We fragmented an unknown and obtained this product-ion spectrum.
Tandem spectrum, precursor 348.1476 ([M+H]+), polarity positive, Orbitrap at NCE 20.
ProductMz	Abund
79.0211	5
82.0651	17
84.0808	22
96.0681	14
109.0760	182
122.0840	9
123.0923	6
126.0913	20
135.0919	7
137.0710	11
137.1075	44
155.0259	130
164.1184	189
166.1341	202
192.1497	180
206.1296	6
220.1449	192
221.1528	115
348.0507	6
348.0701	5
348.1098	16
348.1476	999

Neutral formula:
C18H22ClN3O2
Report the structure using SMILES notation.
CC(Oc1ccccc1Cl)C(=O)N1CCC(c2ccnn2C)CC1
